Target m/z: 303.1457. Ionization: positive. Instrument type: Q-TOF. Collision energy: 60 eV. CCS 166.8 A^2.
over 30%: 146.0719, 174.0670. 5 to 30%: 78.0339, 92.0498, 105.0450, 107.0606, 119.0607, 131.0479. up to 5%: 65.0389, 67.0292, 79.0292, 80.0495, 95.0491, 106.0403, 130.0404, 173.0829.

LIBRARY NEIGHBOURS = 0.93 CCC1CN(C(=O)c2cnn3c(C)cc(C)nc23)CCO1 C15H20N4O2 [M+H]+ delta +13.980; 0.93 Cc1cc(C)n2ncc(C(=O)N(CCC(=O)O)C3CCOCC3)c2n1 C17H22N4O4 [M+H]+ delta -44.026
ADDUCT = [M+H]+
CANDIDATE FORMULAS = C15H18N4O3 (+1.8 ppm), C15H26O2S2 (+3.3 ppm), C12H22N4O3S (-9.4 ppm); 33 CHNOPSFCl formulas within 10 ppm
FORMULA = C15H18N4O3
SMILES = Cc1cc(C)n2ncc(C(=O)NC3CCCC3C(=O)O)c2n1
